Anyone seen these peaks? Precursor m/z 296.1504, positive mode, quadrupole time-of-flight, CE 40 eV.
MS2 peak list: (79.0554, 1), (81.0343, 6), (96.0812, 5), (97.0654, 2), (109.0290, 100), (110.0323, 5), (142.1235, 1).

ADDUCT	[M+H]+
NEUTRAL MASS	295.1420
PRECURSOR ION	C15H22NO5+
FRAGMENTS	109.0290 C6H5O2+, 96.0812 C6H10N+, 81.0343 C5H5O+
FORMULA	C15H21NO5
RDBE	6
GROUPS	carboxylic acid, amide, furan
SMILES	CC1(C)C(OCC)CC1(NC(=O)c1coc(C)c1)C(=O)O
